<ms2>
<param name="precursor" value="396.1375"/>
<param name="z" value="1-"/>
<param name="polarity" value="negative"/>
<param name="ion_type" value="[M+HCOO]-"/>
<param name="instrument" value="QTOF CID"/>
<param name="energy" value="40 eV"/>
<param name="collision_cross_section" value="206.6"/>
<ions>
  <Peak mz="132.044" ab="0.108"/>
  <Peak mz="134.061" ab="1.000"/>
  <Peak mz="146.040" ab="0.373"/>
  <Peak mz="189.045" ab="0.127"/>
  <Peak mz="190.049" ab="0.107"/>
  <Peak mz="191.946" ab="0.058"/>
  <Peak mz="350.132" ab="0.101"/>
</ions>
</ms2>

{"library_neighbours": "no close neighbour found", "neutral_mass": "351.1383", "formula": "C20H18FN3O2", "fragments": "146.040 C9H5FN-, 134.061 C8H8NO-, 132.044 C8H6NO-", "smiles": "O=C(c1cnc2ccc(F)cc2c1)N1CCN(c2ccccc2O)CC1", "name": "2-[4-(6-fluoroquinoline-3-carbonyl)piperazin-1-yl]phenol"}
